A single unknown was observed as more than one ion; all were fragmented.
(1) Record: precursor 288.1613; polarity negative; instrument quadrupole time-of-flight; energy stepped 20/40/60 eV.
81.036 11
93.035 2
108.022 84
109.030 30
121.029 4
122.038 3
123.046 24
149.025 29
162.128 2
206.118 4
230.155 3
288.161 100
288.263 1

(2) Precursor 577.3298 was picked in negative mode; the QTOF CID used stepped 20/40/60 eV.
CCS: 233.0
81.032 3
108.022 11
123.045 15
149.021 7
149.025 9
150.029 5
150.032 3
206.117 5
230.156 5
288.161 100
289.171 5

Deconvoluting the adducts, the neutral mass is 289.1686 from 288.1613 as [M-H]-, 289.1685 from 577.3298 as [2M-H]-.
Question: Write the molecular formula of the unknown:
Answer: C17H23NO3
Question: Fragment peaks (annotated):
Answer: from the [2M-H]- precursor, 288.161 C17H22NO3-, 230.156 C15H20NO-, 149.025 C8H5O3-, 123.045 C7H7O2-, 108.022 C6H4O2-
Question: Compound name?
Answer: N-(1-{bicyclo[2.2.1]heptan-2-yl}ethyl)-2-(2-hydroxyphenoxy)acetamide
Question: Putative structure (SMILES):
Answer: CC(NC(=O)COc1ccccc1O)C1CC2CCC1C2
